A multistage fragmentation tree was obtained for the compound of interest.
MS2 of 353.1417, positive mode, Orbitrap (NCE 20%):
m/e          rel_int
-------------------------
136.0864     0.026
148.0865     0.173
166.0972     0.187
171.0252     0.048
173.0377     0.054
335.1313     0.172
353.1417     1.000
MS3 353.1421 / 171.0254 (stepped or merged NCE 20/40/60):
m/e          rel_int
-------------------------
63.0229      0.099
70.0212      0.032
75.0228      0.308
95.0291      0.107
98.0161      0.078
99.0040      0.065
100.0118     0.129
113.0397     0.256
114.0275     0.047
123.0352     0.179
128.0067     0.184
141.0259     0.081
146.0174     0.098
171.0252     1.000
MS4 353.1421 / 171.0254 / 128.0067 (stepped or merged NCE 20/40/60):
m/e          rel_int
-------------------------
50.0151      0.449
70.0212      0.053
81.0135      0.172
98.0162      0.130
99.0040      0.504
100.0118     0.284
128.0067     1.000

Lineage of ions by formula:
C16H19F2N4O3+, minus C8H14N4O gives C8H5F2O2+, minus C2H3O gives C6H2F2O+
{"adduct": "[M+H]+", "formula": "C16H18F2N4O3", "name": "2,6-difluoro-3-methoxy-N-{[(2R,5S)-5-(3-methyl-1H-1,2,4-triazol-5-yl)oxolan-2-yl]methyl}benzamide", "smiles": "COc1ccc(F)c(C(=O)NCC2CCC(c3n[nH]c(C)n3)O2)c1F"}
